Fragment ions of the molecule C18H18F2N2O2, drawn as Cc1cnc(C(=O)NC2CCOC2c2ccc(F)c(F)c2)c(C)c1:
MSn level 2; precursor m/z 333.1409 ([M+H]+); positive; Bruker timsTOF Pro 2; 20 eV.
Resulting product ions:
Peak	MZ	Intensity	annotation
1	333.1417	100	C18H19F2N2O2+
2	134.0607	81
3	182.0784	54	C10H10F2N+
4	315.1311	46	C18H17F2N2O+
5	183.0624	42	C10H9F2O+
6	106.0657	40	C7H8N+
7	152.0713	24
8	151.0874	16
CCS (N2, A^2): 180.4
